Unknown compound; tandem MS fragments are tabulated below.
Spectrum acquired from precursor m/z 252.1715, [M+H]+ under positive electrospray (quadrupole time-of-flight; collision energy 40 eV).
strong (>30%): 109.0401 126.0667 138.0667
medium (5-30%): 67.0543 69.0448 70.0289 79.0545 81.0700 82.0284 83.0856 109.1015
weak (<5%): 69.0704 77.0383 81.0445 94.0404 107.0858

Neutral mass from [M+H]+: 252.1715 - 1.0073 = 251.1642 Da.
For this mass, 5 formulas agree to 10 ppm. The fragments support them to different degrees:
C11H26NO3P -3.2 ppm, 77%
C13H21N3O2 +3.4 ppm, 100%
C12H26ClNO2 -3.9 ppm, 63%
C8H22ClN7 +6.8 ppm, 64%
Under C13H21N3O2, m/z 69.0448 reads as C3H5N2+; under C11H26NO3P it has no valid formula.
The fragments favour C13H21N3O2 (+3.4 ppm; RDBE 5).
What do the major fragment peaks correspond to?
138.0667 C6H8N3O+, loss of C7H14O
126.0667 C5H8N3O+, loss of C8H14O
109.1015 C8H13+, loss of C5H9N3O2
109.0401 C5H5N2O+, loss of C8H17NO
83.0856 C6H11+, loss of C7H11N3O2
81.0700 C6H9+, loss of C7H13N3O2
79.0545 C6H7+, loss of C7H15N3O2
69.0448 C3H5N2+, loss of C10H17NO2
67.0543 C5H7+, loss of C8H15N3O2
Substructure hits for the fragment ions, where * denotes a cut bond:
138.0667 *CNc1nccc(OC)n1
126.0667 *Nc1nccc(OC)n1
109.0401 *c1nccc(OC)n1
In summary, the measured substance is COc1ccnc(NCC2CCOC2C(C)C)n1, of composition C13H21N3O2.
This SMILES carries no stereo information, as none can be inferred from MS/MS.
